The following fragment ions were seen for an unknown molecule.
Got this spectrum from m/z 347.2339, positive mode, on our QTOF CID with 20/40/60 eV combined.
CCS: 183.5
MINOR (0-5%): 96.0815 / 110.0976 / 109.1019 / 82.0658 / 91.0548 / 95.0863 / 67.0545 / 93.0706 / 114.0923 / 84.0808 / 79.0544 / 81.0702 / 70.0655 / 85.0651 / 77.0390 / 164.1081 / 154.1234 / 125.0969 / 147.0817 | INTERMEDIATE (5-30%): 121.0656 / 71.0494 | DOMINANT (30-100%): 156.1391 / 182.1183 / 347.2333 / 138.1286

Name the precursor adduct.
[M+H]+
Provide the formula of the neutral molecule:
C20H30N2O3
Functional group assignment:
methoxy; urea; benzene ring; piperidine
What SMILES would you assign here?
C1CN(C(=O)NCCCc2cccc(OC)c2)CCC1C1CCCO1
So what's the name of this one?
N-[3-(3-methoxyphenyl)propyl]-4-(oxolan-2-yl)piperidine-1-carboxamide
